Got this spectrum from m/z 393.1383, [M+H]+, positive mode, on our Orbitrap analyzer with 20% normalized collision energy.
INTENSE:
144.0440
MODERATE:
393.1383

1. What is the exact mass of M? 392.1307
2. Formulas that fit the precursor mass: C21H20N4O2S (+0.8 ppm), C12H20F4N4O6 (-2.2 ppm), C20H24O6S (+4.2 ppm), C14H17FN10OS (+4.8 ppm); 74 CHNOPSFCl formulas within 5 ppm
3. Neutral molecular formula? C21H20N4O2S
4. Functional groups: amide, pyridine, piperidine, thiophene
5. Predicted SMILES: O=C(c1cc2ccccn2c1)N1CCCC(Cc2nc(-c3ccsc3)no2)C1
